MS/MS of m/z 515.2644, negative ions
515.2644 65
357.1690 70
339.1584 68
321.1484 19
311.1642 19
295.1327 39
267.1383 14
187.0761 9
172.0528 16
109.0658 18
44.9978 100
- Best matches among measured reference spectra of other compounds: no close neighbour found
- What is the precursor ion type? [M+HCOO]-
- Elemental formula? C28H38O6
- Based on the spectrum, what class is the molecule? Hydroxysteroids
- Proposed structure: CC12C=CC(=O)C=C1CCC1C2C(O)CC2(C)C1CC1OC(C3CCCCC3)OC12C(=O)CO
- Which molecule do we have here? Desisobutyrylciclesonide
- Instrument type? Orbitrap ID-X, MSn scans merged into one pseudo-MS2
- CE: stepped or merged NCE 15/20/30/40/60
